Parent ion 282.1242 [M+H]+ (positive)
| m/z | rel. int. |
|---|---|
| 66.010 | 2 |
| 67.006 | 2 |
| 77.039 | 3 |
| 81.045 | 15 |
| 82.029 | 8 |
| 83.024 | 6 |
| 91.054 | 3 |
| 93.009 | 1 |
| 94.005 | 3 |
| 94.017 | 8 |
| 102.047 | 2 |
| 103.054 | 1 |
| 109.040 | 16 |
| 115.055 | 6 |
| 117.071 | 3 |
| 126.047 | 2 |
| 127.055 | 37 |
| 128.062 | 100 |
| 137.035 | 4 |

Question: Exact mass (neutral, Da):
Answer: 281.1164
Question: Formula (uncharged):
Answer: C16H15N3O2
Question: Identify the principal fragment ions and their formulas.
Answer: 128.062 C10H8+, 127.055 C10H7+, 109.040 C5H5N2O+
Question: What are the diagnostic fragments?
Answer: 91.054 = benzyl/tropylium, 77.039 = phenyl
Question: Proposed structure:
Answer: COc1ccc(C(=O)NC2C3Cc4ccccc4C32)nn1
Question: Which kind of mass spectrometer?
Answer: Bruker timsTOF Pro 2
Question: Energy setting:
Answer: 60 eV
Question: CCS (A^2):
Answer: 160.5
